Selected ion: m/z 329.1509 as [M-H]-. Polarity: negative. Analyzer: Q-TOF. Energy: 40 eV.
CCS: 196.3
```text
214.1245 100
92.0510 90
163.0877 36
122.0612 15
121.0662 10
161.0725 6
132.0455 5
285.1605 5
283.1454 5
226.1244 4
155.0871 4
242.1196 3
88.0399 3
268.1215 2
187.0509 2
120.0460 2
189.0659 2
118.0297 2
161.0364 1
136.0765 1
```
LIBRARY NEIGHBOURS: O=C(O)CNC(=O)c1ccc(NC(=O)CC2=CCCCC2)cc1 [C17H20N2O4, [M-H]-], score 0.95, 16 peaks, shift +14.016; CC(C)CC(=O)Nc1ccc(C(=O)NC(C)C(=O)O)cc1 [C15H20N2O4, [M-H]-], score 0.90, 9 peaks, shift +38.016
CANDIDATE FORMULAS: C18H22N2O4 (+0.7 ppm), C16H24F2N2OS (+1.3 ppm), C14H29F2O2PS (-3.7 ppm), C10H27ClN6O2S (-7.0 ppm); 48 CHNOPSFCl formulas within 10 ppm
FORMULA: C18H22N2O4
FRAGMENTS: 285.1605 C17H21N2O2-; 214.1245 C14H16NO-; 163.0877 C9H11N2O-; 161.0725 C9H9N2O-; 132.0455 C8H6NO-; 122.0612 C7H8NO-; 121.0662 C8H9O-; 92.0510 C6H6N-
GROUPS: carboxylic acid, amide, benzene ring
SMILES: CC(NC(=O)c1ccc(NC(=O)CC2=CCCCC2)cc1)C(=O)O
NAME: 2-({4-[2-(cyclohex-1-en-1-yl)acetamido]phenyl}formamido)propanoic acid
